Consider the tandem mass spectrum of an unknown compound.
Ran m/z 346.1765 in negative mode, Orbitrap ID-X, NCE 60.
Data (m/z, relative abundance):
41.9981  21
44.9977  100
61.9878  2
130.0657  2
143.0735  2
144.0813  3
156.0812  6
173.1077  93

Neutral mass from [M+HCOO]-: 346.1765 - 44.9982 = 301.1783 Da.
We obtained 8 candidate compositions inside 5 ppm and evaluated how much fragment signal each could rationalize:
C12H23F4N3O +1.9 ppm, 54%
C17H23N3O2 -2.4 ppm, 100%
C10H20FN9O +2.7 ppm, 97%
C8H25FN7O2P -2.8 ppm, 98%
C10H23N9S -4.7 ppm, 96%
Fragment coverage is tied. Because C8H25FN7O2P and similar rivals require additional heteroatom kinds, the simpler C17H23N3O2 is chosen (-2.4 ppm; RDBE 8).
Taking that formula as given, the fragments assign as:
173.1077 C11H13N2-, loss of C7H11NO4
156.0812 C11H10N-, loss of C7H14N2O4
41.9981 CNO-, loss of C17H24N2O3; cyanate
Cleavage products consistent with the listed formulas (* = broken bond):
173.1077 *NCCc1c[nH]c2cccc(C)c12
156.0812 *CCc1c[nH]c2cccc(C)c12
Taken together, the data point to Cc1cccc2[nH]cc(CCNC(=O)NC3CCOCC3)c12 (C17H23N3O2).
